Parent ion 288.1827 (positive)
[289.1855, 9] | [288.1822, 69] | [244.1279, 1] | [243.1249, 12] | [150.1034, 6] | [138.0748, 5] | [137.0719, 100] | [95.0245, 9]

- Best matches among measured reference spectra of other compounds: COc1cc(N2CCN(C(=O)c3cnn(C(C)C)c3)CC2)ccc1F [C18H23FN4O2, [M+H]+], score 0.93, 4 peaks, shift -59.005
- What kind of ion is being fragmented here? [M+H]+
- Assigned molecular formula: C15H21N5O
- Assign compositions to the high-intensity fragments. 243.1249 C13H15N4O+, 150.1034 C8H12N3+, 137.0719 C7H9N2O+, 95.0245 C4H3N2O+
- Which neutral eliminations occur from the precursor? C2H7N (dimethylamine or ethylamine) to 243.1249
- Rings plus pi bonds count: 8
- Putative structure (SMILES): CC(C)n1ccc(C(=O)N(C)c2cccnc2N(C)C)n1
- MS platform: Bruker timsTOF Pro 2
- Collision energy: 20 eV
- Collision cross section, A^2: 168.4
